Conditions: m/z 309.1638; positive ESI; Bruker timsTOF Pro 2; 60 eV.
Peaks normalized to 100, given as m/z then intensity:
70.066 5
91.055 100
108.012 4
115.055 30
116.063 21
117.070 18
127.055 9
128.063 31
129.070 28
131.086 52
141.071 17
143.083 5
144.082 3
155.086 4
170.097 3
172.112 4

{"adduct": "[M+H]+", "precursor_ion": "C16H25N2O2S+", "fragments": "131.086 C10H11+, 128.063 C10H8+, 91.055 C7H7+", "formula": "C16H24N2O2S", "smiles": "CN(C)S(=O)(=O)N1CCCC1C1CCCc2ccccc21"}
